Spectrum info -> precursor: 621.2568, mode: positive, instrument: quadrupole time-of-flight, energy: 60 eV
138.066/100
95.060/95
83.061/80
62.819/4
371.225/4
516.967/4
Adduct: [2M+H]+
Formula: C14H16F2N4O2
Fragments: 138.066 C6H8N3O+; 95.060 C5H7N2+; 83.061 C4H7N2+
Smiles: Cn1cc(CNC(=O)NCCOc2ccc(F)c(F)c2)cn1
